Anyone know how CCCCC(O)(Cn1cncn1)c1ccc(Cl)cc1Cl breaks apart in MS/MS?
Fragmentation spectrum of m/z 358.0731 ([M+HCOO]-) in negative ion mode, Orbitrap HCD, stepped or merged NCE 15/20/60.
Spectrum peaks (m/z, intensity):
44.998 (1000)  68.025 (24)(C2H2N3-)  82.041 (34)(C3H4N3-)  166.099 (326)(C8H12N3O-)
